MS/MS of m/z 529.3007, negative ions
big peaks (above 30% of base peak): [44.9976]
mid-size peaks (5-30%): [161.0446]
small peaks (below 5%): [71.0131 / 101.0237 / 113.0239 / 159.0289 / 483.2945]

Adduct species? [M+HCOO]-. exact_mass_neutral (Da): 484.3036. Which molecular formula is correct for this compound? C26H44O8. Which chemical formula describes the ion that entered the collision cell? C27H45O10-. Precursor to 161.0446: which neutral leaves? C21H36O5. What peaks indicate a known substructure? 113.0239 = hexuronic-acid or hexose ring fragment. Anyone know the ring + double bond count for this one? 5. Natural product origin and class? Terpenoids / Diterpenoids. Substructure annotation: alcohol, glycoside. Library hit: Darutoside. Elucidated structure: CC1(C(O)CO)C=C2CCC3C(C)(C)C(OC4OC(CO)C(O)C(O)C4O)CCC3(C)C2CC1. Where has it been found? Sigesbeckia orientalis. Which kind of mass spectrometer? Orbitrap ID-X. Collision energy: NCE 30.
